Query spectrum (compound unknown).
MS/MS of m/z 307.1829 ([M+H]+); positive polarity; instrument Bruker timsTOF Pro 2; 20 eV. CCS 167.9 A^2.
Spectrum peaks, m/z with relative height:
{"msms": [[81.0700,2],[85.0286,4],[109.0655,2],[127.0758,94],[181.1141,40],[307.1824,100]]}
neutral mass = 306.1744
precursor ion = C17H24FN2O2+
fragments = 181.1141 C10H14FN2+, 127.0758 C7H11O2+, 85.0286 C4H5O2+
formula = C17H23FN2O2
rdbe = 7
groups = amide, aniline nitrogen, benzene ring, aryl fluoride
smiles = CN1CCCN(C(=O)CCC2CCCO2)c2cc(F)ccc21
name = 1-(8-fluoro-5-methyl-2,3,4,5-tetrahydro-1H-1,5-benzodiazepin-1-yl)-3-(oxolan-2-yl)propan-1-one
